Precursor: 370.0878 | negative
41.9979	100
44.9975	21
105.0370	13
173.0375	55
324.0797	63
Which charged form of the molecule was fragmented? [M+HCOO]-. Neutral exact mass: 325.0896. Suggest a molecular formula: C14H16FN3O3S. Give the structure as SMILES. CCOCCSc1nnc(CNC(=O)c2ccc(F)cc2)o1. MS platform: Orbitrap ID-X. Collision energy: merged NCE 15/20/60.
